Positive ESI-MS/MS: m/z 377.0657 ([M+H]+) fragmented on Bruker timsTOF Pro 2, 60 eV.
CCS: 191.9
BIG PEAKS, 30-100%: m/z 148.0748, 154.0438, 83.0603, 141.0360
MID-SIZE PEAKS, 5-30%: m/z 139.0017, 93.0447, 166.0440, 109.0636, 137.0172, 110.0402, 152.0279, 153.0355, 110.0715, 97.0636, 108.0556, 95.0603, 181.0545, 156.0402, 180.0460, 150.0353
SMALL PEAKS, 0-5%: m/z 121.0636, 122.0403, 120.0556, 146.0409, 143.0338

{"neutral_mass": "376.0576", "candidate_formulas": "C15H13FN6OS2 (+2.1 ppm), C15H13F4N2O3P (-4.2 ppm), C17H17ClF3O2P (-6.0 ppm); 176 CHNOPSFCl formulas within 10 ppm", "formula": "C15H13FN6OS2", "rdbe": "12", "smiles": "Cc1cc(N)nc(SCc2nnc(C(=O)Nc3ccc(F)cc3)s2)n1", "name": "5-{[(4-amino-6-methylpyrimidin-2-yl)sulfanyl]methyl}-N-(4-fluorophenyl)-1,3,4-thiadiazole-2-carboxamide"}
